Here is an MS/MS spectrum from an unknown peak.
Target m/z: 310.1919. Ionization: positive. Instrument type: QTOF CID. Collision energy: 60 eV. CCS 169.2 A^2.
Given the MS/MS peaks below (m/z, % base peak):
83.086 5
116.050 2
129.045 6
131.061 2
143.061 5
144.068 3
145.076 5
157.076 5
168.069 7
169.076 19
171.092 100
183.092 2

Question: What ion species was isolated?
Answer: [M+H]+
Question: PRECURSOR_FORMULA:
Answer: C19H24N3O+
Question: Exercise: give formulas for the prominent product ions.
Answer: 171.092 C11H11N2+, 169.076 C11H9N2+, 168.069 C11H8N2+, 157.076 C10H9N2+, 129.045 C8H5N2+
Question: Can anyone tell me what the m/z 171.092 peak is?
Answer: C11H11N2+
Question: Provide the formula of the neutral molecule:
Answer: C19H23N3O
Question: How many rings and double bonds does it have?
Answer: 10
Question: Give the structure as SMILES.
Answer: C=C(C)CC(C)C(=O)N1CCC(c2ccc3cccnc3n2)C1
